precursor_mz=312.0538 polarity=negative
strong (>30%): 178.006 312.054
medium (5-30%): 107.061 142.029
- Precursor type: [M-H]-
- Possible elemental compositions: C14H8FN5O3 (-0.1 ppm), C15H12N3O3P (-1.8 ppm), C16H12ClN3O2 (-2.3 ppm); 30 CHNOPSFCl formulas within 5 ppm
- Formula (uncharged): C16H12ClN3O2
- Proposed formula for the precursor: C16H11ClN3O2-
- Which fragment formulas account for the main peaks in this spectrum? 178.006 C9H5ClNO-; 107.061 C6H7N2-
- Which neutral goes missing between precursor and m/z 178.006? C7H6N2O
- Ring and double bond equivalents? 12
- Canonical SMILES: Cc1cccnc1NC(=O)c1c[nH]c2c(Cl)cccc2c1=O
- Name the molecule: 8-chloro-4-hydroxy-N-(3-methylpyridin-2-yl)quinoline-3-carboxamide
- Instrument: Orbitrap ID-X
- CE: stepped or merged NCE 20/45/60
